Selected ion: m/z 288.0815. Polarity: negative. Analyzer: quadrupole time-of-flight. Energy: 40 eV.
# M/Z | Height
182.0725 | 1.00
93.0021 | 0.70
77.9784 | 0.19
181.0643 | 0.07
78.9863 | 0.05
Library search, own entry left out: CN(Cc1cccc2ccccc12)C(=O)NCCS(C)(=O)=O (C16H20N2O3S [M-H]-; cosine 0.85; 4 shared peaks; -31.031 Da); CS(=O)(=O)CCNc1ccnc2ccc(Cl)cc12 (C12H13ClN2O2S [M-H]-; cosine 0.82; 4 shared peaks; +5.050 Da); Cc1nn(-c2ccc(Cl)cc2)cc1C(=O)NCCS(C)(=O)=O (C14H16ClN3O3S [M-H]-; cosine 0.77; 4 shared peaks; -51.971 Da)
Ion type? [M-H]-
Neutral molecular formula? C14H15N3O2S
Top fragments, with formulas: 182.0725 C11H8N3-, 93.0021 C2H5O2S-, 77.9784 CH2O2S-
What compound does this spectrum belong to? 4-[(2-methanesulfonylethyl)amino]-8-methylquinoline-3-carbonitrile
Putative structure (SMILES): O=S(C)(=O)CCNc1c(C#N)cnc2c(C)cccc12
